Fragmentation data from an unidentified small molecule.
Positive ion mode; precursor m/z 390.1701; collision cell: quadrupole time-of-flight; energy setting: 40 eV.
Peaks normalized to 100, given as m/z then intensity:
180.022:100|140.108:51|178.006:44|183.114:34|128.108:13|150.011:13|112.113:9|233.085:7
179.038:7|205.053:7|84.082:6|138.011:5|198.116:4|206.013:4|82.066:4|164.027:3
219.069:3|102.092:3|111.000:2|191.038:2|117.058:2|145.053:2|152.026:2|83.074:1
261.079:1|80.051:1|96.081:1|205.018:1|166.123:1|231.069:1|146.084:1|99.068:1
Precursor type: [M+H]+
Which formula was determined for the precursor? C19H25ClN5O2+
What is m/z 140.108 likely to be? C8H14NO+
Identify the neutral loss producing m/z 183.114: C10H10ClN3
Any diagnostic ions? 84.082 = tetrahydropyridinium (piperidine type)
Which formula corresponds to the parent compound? C19H24ClN5O2
Anyone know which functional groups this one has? amide; tertiary amine; benzene ring; piperidine; morpholine; aryl chloride
Give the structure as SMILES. CC1CN(C2CCN(C(=O)c3cn(-c4cccc(Cl)c4)nn3)CC2)CCO1
